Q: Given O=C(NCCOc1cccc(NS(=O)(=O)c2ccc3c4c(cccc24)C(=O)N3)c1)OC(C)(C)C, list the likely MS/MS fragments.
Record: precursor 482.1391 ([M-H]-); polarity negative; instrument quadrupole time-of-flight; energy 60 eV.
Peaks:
ProductMz: 167.038 168.046 183.033 206.062 218.062 219.068 234.056 247.064 273.067 275.082 382.087
height: 39 37 100 13 3 2 2 6 8 3 3
ion: - [C11H6NO-] - - - - - - - - [C19H16N3O4S-]
